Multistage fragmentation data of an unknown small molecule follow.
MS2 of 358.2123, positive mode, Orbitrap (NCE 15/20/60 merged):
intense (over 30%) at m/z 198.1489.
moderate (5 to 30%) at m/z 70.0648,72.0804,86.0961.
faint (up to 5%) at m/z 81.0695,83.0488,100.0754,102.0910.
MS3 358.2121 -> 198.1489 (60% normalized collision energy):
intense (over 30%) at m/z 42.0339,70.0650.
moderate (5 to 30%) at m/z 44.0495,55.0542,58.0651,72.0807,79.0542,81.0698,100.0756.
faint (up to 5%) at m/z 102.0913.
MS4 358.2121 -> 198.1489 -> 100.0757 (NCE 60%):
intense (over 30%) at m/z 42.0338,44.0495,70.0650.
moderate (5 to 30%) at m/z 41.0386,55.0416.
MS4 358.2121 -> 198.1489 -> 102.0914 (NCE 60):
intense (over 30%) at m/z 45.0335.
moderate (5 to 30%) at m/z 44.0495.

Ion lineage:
C20H28N3O3+ -(C9H8N2O)-> C11H20NO2+ -(C6H10O)-> C5H10NO+
C20H28N3O3+ -(C9H8N2O)-> C11H20NO2+ -(C6H8O)-> C5H12NO+
Q: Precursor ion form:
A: [M+H]+
Q: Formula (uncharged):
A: C20H27N3O3
Q: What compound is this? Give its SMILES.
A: Cc1ccccc1-c1noc(C(C)N2CCOCC3(CCOCC3)C2)n1
